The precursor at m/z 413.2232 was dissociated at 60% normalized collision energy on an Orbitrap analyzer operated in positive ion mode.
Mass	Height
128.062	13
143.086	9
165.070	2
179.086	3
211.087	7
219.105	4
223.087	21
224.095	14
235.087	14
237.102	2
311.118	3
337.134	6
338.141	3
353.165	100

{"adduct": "[M+H]+", "candidate_formulas": "C12H32N10O2S2 (+2.0 ppm), C27H28N2O2 (+2.1 ppm), C14H30ClF5N6 (+4.5 ppm); 42 CHNOPSFCl formulas within 5 ppm", "formula": "C27H28N2O2", "fragments": "353.165 C24H21N2O+; 235.087 C15H11N2O+; 211.087 C13H11N2O+; 143.086 C11H11+; 128.062 C10H8+", "groups": "alcohol; benzene ring; imidazole", "name": "(E)-LHF-535", "smiles": "CC(C)Oc1ccc(-n2cnc3cc(C=Cc4ccc(C(C)(C)O)cc4)ccc32)cc1"}
